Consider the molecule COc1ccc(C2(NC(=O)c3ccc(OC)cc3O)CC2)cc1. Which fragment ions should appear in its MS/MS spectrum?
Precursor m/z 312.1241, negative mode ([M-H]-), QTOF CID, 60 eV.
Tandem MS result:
S (above 30% of base peak) at m/z 108.022 118.030 146.061.
M (5-30%) at m/z 80.027 91.020 93.035 119.050 120.045 135.009 136.016 144.046 236.072.
